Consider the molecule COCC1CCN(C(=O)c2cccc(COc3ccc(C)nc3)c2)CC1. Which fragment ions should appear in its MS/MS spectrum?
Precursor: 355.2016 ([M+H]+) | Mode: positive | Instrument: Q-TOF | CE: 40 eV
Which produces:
119.0498   100 C8H7O+
118.0420   86 C8H6O+
226.0870   78 C14H12NO2+
91.0546   32 C7H7+
90.0469   18 C7H6+
198.0920   11 C13H12NO+
247.1576   6 C15H21NO2+
89.0390   3 C7H5+
244.0979   3 C14H14NO3+
214.1228   3 C14H16NO+
355.2019   3 C21H27N2O3+
170.0970   2 C12H12N+
